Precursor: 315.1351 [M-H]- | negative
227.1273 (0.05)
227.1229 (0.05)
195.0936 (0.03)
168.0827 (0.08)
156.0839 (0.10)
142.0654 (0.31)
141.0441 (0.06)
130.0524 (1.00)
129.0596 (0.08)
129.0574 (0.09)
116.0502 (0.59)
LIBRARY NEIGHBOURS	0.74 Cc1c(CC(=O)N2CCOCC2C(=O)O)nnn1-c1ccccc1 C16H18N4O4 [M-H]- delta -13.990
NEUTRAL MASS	316.1423
CANDIDATE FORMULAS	C17H20N2O4 (+0.2 ppm), C14H21FN2O5 (-3.4 ppm), C18H16N6 (-4.0 ppm), C16H25ClO4 (-5.6 ppm); 47 CHNOPSFCl formulas within 10 ppm
FORMULA	C17H20N2O4
SMILES	O=C(O)C1CN(C(=O)CCCc2c[nH]c3ccccc23)CCO1
INSTRUMENT	Bruker timsTOF Pro 2
COLLISION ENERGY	60 eV
CCS	169.4
